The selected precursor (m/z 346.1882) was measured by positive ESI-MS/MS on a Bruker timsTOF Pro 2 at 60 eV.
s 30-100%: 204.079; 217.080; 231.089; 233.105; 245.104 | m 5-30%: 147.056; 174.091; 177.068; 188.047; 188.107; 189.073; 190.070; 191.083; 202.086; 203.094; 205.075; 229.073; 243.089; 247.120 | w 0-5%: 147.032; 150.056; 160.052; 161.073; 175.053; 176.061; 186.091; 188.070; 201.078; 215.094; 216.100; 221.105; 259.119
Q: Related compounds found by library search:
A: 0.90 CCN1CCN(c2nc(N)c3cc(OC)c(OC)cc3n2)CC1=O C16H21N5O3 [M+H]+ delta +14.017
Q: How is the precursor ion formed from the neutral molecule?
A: [M+H]+
Q: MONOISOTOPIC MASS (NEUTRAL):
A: 345.1801
Q: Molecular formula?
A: C17H23N5O3
Q: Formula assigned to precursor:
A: C17H24N5O3+
Q: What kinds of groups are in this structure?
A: lactam, methoxy, benzene ring, piperazine, pyrimidine
Q: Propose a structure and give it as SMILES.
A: COc1cc2nc(N3CCN(C(C)C)C(=O)C3)nc(N)c2cc1OC
